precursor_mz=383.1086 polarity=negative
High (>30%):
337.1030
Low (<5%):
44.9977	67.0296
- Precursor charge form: [M+HCOO]-
- Possible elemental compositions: C14H13F3N6O (+0.3 ppm), C16H19FN2O3S (+1.1 ppm), C12H22ClF3O5 (-1.2 ppm), C14H21F2O5P (+2.8 ppm), C10H20FN6O2PS (+4.1 ppm); 41 CHNOPSFCl formulas within 5 ppm
- Elemental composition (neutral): C14H13F3N6O
- Identify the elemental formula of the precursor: C15H14F3N6O3-
- Major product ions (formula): 337.1030 C14H12F3N6O-
- Structure, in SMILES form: n1c(C(F)(F)F)c2cc(C(=O)NCCn3cccn3)cnc2n1C
- Instrument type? Orbitrap ID-X
- Energy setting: 15% (normalized)
